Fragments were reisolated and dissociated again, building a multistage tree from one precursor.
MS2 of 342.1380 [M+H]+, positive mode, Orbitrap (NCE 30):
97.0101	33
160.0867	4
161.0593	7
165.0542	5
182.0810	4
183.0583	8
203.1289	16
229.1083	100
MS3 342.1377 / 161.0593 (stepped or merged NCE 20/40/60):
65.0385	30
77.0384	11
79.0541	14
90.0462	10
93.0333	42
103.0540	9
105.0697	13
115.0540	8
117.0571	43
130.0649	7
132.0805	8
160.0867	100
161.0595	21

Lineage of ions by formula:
C17H20N5OS+, minus C9H13N2S gives C8H7N3O+
{"formula": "C17H19N5OS", "smiles": "Cc1cc(-c2cccnc2)nn1CCNC(=O)NCc1cccs1"}
